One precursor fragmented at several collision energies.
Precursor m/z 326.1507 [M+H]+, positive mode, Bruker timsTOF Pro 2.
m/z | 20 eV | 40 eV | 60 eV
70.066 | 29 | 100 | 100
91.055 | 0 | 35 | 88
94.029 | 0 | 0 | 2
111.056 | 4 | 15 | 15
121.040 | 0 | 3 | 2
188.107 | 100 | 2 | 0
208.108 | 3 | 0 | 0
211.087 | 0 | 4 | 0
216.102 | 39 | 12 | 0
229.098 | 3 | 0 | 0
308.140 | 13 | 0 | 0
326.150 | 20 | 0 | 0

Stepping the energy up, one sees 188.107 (C12H14NO+) lose its lead to 70.066 (C4H8N+).
Fragments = 308.140 C18H18N3O2+; 216.102 C13H14NO2+; 188.107 C12H14NO+; 111.056 C5H7N2O+; 91.055 C7H7+; 70.066 C4H8N+
Formula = C18H19N3O3
Smiles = O=C(Nc1ncccc1O)C1CCCN1C(=O)Cc1ccccc1
Name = N-(3-hydroxypyridin-2-yl)-1-(2-phenylacetyl)pyrrolidine-2-carboxamide
